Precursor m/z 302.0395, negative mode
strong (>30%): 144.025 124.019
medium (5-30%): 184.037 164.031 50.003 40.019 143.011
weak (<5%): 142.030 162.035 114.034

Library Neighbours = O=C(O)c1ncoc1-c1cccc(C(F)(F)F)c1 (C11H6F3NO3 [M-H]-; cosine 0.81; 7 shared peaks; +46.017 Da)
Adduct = [M+HCOO]-
Formula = C10H6F3N3O2
Smiles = O=C(O)c1cn(-c2cccc(C(F)(F)F)c2)nn1
Instrument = Orbitrap ID-X
Collision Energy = NCE 60
